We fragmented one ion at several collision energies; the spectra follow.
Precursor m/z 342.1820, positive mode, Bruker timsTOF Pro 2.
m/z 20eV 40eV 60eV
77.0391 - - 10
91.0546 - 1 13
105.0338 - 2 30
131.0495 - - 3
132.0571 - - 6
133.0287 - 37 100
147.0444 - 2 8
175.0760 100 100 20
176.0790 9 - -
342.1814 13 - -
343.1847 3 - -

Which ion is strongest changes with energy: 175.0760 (C11H11O2+) at the low end, 133.0287 (C8H5O2+) at the high end.
Give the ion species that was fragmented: [M+H]+
Determine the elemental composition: C19H23N3O3
Annotated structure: CCc1nc(C2CCCN2C(=O)c2cccc3c2OC(C)C3C)no1
